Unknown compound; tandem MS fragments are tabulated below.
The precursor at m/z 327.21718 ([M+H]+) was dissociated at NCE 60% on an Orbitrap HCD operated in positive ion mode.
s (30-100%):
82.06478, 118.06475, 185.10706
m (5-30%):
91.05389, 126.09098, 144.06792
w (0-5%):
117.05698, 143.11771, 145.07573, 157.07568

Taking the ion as [M+H]+, the neutral mass is 327.21718 - 1.0073 = 326.2099 Da.
Formula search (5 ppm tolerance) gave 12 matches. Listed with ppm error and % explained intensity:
C19H34S2 -0.9 ppm, 5%
C9H24F2N10O -1.1 ppm, 25%
C14H26F4N4 +1.7 ppm, 17%
C19H26N4O -2.3 ppm, 100%
C12H23FN10 +2.4 ppm, 54%
Peak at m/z 126.09098: consistent with C7H12NO+ from C19H26N4O, impossible for C12H23FN10.
Chosen: C19H26N4O. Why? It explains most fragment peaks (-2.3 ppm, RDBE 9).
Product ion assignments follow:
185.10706 C12H13N2+, loss of C7H14N2O
144.06792 C9H8N2+, loss of C10H19N2O
126.09098 C7H12NO+, loss of C12H15N3
91.05389 C7H7+, loss of C12H20N4O
82.06478 C5H8N+, loss of C14H19N3O
In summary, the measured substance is C(CC1CCNC1)C(=O)NC(CC)c1ncc(-c2ccccc2)[nH]1, of composition C19H26N4O.
Isomers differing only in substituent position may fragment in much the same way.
